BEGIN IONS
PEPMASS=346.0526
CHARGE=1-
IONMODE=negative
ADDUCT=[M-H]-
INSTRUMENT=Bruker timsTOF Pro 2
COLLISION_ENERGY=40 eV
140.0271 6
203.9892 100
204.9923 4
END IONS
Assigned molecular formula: C14H18ClNO5S. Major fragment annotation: 203.9892 C7H7ClNO2S-. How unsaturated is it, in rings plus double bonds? 6. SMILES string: Cc1ccc(S(=O)(=O)NCC2(C(=O)O)CCOCC2)cc1Cl.
